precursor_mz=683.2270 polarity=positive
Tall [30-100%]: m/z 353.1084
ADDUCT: [2M+Na]+
FORMULA: C15H17F3N2O3
INSTRUMENT: Bruker timsTOF Pro 2
COLLISION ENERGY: 20 eV
CCS: 237.0
